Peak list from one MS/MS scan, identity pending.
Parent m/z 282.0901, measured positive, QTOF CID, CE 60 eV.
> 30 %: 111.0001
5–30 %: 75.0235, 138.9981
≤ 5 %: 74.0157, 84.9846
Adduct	[M+H]+
Neutral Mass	281.0819
Precursor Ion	C14H17ClNO3+
Fragments	111.0001 C6H4Cl+; 75.0235 C6H3+; 74.0157 C6H2+
Formula	C14H16ClNO3
Rdbe	7
Groups	carboxylic acid, amide, benzene ring, piperidine, aryl chloride
Name	rac-(2R,4R)-1-(3-chlorobenzoyl)-2-methylpiperidine-4-carboxylic acid
Smiles	CC1CC(C(=O)O)CCN1C(=O)c1cccc(Cl)c1
